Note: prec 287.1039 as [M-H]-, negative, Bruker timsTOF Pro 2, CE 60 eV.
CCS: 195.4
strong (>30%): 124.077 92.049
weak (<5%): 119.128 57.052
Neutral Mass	288.1110
Formula	C15H16N2O4
Precursor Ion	C15H15N2O4-
Fragments	124.077 C7H10NO-; 92.049 C6H6N-
Rdbe	9
Smiles	CC(C)(C)c1nc(C(=O)Nc2cccc(C(=O)O)c2)co1
